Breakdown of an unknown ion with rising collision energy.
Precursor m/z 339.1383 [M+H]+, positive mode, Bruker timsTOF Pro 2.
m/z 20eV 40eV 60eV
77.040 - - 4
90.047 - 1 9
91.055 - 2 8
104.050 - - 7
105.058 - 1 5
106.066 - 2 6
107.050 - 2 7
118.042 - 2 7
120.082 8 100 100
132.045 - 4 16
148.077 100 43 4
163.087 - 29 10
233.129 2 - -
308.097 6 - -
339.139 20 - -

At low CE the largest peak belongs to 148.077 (C9H10NO+); by high CE, 120.082 (C8H10N+) is largest.
For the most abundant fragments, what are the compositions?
163.087 C9H11N2O+; 148.077 C9H10NO+; 132.045 C8H6NO+; 120.082 C8H10N+
Candidate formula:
C16H22N2O4S
Top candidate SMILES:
CNC(=O)c1ccc(CNC(=O)C(C)(C)S(=O)(=O)C2CC2)cc1
